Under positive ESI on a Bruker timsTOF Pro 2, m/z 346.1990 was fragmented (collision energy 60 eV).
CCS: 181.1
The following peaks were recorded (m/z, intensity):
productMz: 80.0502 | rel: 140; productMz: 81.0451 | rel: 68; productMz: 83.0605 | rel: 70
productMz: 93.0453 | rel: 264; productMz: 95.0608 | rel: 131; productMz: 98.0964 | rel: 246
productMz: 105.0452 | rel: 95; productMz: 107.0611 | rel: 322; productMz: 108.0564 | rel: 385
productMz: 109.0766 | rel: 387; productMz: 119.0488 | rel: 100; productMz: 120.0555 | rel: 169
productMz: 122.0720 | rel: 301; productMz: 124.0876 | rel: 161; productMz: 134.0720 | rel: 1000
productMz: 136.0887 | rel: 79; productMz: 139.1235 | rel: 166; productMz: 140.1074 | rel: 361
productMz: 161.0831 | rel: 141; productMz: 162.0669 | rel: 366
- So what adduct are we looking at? [M+H]+
- What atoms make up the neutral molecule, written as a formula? C16H23N7O2
- Can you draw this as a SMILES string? c1(-n2nnc(C(=O)N3CCN(C(C)=O)CC3(C)C)c2C)ccn(C)n1
